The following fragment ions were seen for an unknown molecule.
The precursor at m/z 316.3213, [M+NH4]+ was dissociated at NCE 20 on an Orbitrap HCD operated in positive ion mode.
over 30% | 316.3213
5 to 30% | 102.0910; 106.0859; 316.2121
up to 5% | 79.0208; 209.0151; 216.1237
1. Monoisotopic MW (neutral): 298.2872
2. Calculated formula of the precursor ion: C19H42NO2+
3. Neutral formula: C19H38O2
4. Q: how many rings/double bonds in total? 1
5. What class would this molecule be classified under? Lipids and lipid-like molecules > Fatty Acyls > Fatty acid esters
6. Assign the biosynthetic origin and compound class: Fatty acids / Fatty esters / Wax monoesters
7. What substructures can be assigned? ester, methoxy, long alkyl chain
8. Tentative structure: CCCCCCCCCCCCCCCCCC(=O)OC
9. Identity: Methyl stearate
10. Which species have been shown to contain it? Vaccinium vitis-idaea, Pueraria montana, Cinnamomum philippinense, Cinnamomum kotoense
